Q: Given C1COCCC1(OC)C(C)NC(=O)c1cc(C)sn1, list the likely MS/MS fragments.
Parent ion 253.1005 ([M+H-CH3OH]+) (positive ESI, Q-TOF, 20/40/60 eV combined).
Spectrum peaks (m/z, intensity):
S (> 30 %): 98.006; 111.081; 126.001; 143.028. M (5–30 %): 93.071; 223.090; 253.102. W (≤ 5 %): 70.995; 77.039; 81.070; 91.054; 205.080.
CCS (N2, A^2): 155.8
